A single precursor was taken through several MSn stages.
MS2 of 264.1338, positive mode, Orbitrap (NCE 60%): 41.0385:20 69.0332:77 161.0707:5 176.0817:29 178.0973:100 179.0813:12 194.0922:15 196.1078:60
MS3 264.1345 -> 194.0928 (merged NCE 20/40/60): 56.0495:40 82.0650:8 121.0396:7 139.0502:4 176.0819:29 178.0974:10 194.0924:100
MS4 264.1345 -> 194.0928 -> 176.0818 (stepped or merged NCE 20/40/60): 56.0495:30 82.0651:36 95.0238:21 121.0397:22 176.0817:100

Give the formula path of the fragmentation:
C13H18N3O3+ -(C4H6O)-> C9H12N3O2+ -(H2O)-> C9H10N3O+
Adduct: [M+H]+
Formula: C13H17N3O3
Smiles: O=C(O)c1cc(C2CCN(C(=O)C3CC3)CC2)[nH]n1
